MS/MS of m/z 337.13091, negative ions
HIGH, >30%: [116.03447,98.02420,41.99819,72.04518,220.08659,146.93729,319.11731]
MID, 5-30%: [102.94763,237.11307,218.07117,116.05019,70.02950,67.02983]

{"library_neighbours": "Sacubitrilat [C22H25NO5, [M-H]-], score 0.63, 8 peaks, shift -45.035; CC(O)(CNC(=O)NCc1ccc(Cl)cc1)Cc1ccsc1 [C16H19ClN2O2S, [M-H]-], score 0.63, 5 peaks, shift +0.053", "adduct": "[M-H]-", "candidate_formulas": "C18H18N4O3 (+0.9 ppm), C10H19F5N4O3 (+1.3 ppm), C14H22F3N2O2P (+3.2 ppm); 27 CHNOPSFCl formulas within 5 ppm", "formula": "C18H18N4O3", "diagnostic_ions": "41.99819 = cyanate", "class": "Imidazopyridines", "smiles": "c12cccc(C3c4nc[nH]c4CCN3C(=O)CCC(=O)O)c1cc[nH]2", "instrument": "Orbitrap ID-X, MSn scans merged into one pseudo-MS2", "collision_energy": "NCE 20/30/40/60 merged"}
